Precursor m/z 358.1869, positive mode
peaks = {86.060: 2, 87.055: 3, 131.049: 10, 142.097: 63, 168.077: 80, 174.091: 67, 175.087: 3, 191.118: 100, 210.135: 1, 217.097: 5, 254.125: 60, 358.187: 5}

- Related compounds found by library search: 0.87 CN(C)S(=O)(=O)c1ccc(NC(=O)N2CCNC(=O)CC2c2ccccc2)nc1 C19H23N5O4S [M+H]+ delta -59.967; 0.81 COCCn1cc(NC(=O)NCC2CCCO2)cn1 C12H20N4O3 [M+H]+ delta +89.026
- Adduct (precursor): [M+H]+
- Chemical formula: C18H23N5O3
- Tentative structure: c1cn(CCOC)nc1NC(=O)N1CCNC(=O)CC1c1ccccc1
- Instrument: Orbitrap ID-X
- Energy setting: NCE 20%
